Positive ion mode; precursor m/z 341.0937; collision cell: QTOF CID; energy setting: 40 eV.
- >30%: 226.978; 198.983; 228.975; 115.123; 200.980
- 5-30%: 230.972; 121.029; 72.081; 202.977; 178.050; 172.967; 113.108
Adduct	[M+H]+
Neutral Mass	340.0858
Precursor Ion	C15H19Cl2N4O+
Fragments	226.978 C9H5Cl2N2O+, 198.983 C8H5Cl2N2+, 115.123 C6H15N2+
Formula	C15H18Cl2N4O
Rdbe	8
Groups	amide; tertiary amine; pyridine; piperazine; imidazole; aryl chloride
Smiles	CC1CN(C)CCN1C(=O)Cc1cn2cc(Cl)cc(Cl)c2n1
